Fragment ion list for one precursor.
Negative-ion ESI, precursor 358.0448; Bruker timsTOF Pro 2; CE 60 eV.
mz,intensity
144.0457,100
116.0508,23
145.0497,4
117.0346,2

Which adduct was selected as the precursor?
[M-H]-
What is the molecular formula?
C15H13N5O2S2
Write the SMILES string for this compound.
c1ccc(-n2ccc(=O)c(C(=O)Nc3nnc(SCC)s3)n2)cc1
